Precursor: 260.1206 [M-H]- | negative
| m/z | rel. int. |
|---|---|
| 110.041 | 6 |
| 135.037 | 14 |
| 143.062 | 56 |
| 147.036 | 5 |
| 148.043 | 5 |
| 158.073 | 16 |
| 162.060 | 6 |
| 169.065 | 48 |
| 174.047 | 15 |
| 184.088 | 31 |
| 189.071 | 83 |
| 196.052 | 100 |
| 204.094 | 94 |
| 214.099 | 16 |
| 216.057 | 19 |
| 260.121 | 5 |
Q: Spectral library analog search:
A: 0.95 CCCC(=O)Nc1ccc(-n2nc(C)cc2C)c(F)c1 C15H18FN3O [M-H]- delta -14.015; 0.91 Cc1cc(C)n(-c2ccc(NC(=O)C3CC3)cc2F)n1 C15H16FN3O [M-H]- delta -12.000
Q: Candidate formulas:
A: C14H16FN3O (+0.5 ppm), C9H16F5N3 (+5.5 ppm), C13H21ClFNO (-6.5 ppm), C8H18F3N3O3 (-8.2 ppm); 12 CHNOPSFCl formulas within 10 ppm
Q: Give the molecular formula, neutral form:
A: C14H16FN3O
Q: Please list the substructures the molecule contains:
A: amide; benzene ring; pyrazole; aryl fluoride
Q: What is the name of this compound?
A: N-[4-(3,5-dimethyl-1H-pyrazol-1-yl)-3-fluorophenyl]propanamide
Q: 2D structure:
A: CCC(=O)Nc1ccc(-n2nc(C)cc2C)c(F)c1
Q: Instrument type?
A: Bruker timsTOF Pro 2
Q: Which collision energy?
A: 40 eV
Q: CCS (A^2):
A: 179.9
